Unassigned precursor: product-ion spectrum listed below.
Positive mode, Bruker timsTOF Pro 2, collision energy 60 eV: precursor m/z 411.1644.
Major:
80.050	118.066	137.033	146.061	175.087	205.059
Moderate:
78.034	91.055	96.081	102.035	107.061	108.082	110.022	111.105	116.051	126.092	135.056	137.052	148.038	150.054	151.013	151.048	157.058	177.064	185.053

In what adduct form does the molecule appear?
[M+H]+
Which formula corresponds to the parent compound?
C19H21F3N4O3
Can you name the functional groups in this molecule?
methoxy; tertiary amine; nitrile; benzene ring; piperidine; trifluoromethyl
Tentative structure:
COC1(c2nc(CC(F)(F)F)no2)CCN(CCOc2cccc(C#N)c2)CC1
